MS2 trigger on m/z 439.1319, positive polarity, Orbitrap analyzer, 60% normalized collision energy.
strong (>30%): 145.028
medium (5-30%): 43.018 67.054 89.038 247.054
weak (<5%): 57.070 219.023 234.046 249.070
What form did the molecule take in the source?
[M+H]+
Q: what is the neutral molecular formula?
C23H22N2O5S
What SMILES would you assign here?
COc1ccc(OC)c2sc(N(CC3CCCO3)C(=O)c3cc4ccccc4o3)nc12
